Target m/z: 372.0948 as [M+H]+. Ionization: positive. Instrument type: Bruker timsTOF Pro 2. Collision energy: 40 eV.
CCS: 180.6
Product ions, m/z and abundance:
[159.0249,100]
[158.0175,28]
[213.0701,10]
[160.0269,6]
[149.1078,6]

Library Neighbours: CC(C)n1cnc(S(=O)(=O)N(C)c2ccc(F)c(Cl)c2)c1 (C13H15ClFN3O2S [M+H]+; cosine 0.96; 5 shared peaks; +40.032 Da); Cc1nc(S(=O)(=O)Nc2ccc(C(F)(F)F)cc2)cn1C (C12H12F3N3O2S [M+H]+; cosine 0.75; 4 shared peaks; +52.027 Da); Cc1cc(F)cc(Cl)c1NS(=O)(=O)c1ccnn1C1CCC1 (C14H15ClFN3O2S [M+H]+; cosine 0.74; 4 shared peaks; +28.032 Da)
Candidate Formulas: C10H18ClF4N3O5 (+1.1 ppm), C16H19ClFN3O2S (+1.3 ppm), C16H21NO5S2 (+3.8 ppm), C15H22N3O2PS2 (-4.3 ppm), C9H13F4N9OS (-6.6 ppm); 130 CHNOPSFCl formulas within 10 ppm
Formula: C16H19ClFN3O2S
Precursor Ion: C16H20ClFN3O2S+
Smiles: CCc1nc(S(=O)(=O)N(C)c2ccc(F)cc2Cl)cn1CC1CC1
